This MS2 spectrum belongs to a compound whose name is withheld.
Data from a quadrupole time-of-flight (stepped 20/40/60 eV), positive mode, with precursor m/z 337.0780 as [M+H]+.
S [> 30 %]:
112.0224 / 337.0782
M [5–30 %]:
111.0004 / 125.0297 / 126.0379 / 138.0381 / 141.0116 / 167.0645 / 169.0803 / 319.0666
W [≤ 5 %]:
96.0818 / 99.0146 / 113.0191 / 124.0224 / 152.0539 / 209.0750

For [M+H]+ the neutral molecule weighs 337.0780 - 1.0073 = 336.0707.
formula_candidates=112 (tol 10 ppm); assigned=C16H17ClN2O2S; error=+2.4 ppm; rdbe=9
Peak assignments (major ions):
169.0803 C8H13N2S+, loss of C8H5ClO2
167.0645 C8H11N2S+, loss of C8H7ClO2
138.0381 C7H8NS+, loss of C9H10ClNO2
126.0379 C6H8NS+, loss of C10H10ClNO2
125.0297 C6H7NS+, loss of C10H11ClNO2
112.0224 C5H6NS+, loss of C11H12ClNO2
111.0004 C6H4Cl+, loss of C10H14N2O2S
These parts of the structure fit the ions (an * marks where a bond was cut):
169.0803 *N1CCC(c2nccs2)CC1
167.0645 *N1CCC(c2nccs2)CC1
111.0004 *c1ccc(Cl)cc1
It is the C16H17ClN2O2S compound drawn as O=C(COc1ccc(Cl)cc1)N1CCC(c2nccs2)CC1.
